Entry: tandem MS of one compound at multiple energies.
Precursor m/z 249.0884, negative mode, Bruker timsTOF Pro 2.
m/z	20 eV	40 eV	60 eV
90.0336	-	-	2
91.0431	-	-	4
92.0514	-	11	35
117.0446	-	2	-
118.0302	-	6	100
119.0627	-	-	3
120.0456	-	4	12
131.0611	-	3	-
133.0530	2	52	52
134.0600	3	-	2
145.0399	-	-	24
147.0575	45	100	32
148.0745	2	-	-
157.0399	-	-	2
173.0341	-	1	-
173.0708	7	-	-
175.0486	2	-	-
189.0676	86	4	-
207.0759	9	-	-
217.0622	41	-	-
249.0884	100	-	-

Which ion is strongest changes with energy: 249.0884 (C12H13N2O4-) at the low end, 118.0302 (C7H4NO-) at the high end.
Question: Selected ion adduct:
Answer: [M-H]-
Question: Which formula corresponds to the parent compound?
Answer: C12H14N2O4
Question: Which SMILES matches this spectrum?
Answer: c1cc(NC(C)=O)ccc1C(=O)NCC(=O)OC
